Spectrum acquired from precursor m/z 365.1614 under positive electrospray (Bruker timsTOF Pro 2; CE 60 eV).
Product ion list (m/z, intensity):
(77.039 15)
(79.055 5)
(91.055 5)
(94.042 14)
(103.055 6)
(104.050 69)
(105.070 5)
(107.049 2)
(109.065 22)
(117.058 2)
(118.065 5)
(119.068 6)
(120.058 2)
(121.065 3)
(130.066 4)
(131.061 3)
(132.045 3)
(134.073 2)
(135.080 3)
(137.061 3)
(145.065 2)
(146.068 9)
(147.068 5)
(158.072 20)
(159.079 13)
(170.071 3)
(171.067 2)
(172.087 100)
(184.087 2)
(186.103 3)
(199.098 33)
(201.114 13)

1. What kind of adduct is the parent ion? [M+H]+
2. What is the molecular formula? C20H20N4O3
3. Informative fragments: 91.055 = benzyl/tropylium, 77.039 = phenyl
4. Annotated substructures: carboxylic acid; methoxy; tertiary amine; benzene ring
5. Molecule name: 2-(3-methoxyphenyl)-2-{3-phenyl-5H,6H,7H,8H-[1,2,4]triazolo[4,3-a]pyrazin-7-yl}acetic acid
6. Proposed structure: COc1cccc(C(C(=O)O)N2CCn3c(nnc3-c3ccccc3)C2)c1
